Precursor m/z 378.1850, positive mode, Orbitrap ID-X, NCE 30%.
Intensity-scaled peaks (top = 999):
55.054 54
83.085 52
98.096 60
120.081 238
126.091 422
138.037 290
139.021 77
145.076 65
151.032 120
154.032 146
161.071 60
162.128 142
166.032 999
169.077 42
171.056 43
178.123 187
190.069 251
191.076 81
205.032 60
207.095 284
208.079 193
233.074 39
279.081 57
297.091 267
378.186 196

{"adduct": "[M+H]+", "formula": "C19H27N3O3S", "smiles": "CCCCN1N=C(C(=O)N2CCCCCC2)S(=O)(=O)c2ccc(C)cc21", "name": "1-AZEPANYL(1-BUTYL-7-METHYL-4,4-DIOXIDO-1H-4,1,2-BENZOTHIADIAZIN-3-YL)METHANONE"}
